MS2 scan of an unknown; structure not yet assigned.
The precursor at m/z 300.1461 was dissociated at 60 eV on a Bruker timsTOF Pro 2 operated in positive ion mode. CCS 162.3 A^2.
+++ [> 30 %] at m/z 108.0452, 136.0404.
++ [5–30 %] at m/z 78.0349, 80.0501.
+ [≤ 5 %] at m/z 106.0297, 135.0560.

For [M+H]+ the neutral molecule weighs 300.1461 - 1.0073 = 299.1388.
formula_candidates=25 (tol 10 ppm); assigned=C15H17N5O2; error=+2.0 ppm; rdbe=10
Interpretation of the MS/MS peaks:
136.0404 C7H6NO2+, loss of C8H12N4
108.0452 C6H6NO+, loss of C9H12N4O
106.0297 C6H4NO+, loss of C9H14N4O
80.0501 C5H6N+, loss of C10H12N4O2
78.0349 C5H4N+, loss of C10H14N4O2
Interpreted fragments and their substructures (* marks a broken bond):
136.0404 *C(=O)c1cccn(C)c1=O
108.0452 *c1cccn(C)c1=O
106.0297 *c1cccn(C)c1=O
Spectrum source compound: Cn1cccc(C(=O)N2CCN(c3ncccn3)CC2)c1=O, C15H17N5O2.
